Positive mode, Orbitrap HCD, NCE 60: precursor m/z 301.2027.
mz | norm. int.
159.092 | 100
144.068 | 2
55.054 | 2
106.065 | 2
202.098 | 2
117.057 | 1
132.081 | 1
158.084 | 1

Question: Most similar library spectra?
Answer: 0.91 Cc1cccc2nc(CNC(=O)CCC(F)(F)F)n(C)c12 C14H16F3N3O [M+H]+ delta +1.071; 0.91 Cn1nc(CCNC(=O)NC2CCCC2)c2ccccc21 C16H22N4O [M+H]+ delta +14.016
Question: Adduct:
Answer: [M+H]+
Question: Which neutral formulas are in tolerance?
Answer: C9H26ClFN8 (+0.4 ppm), C17H24N4O (+1.4 ppm), C14H25FN4O2 (-2.4 ppm), C16H29ClN2O (-4.7 ppm); 6 CHNOPSFCl formulas within 5 ppm
Question: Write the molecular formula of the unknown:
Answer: C17H24N4O
Question: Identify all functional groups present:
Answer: urea; benzene ring; imidazole
Question: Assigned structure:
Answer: Cc1ccc2c(c1)nc(CNC(=O)NCC1CCCC1)n2C
